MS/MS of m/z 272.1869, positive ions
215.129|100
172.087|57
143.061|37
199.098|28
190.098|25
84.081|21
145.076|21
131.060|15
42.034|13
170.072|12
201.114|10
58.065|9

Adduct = [M+H]+
Formula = C15H21N5
Groups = tertiary amine, benzene ring, piperazine, pyrimidine
Smiles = CN1CCN(c2nc(N(C)C)c3ccccc3n2)CC1
Instrument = Orbitrap ID-X
Collision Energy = 60% (normalized)
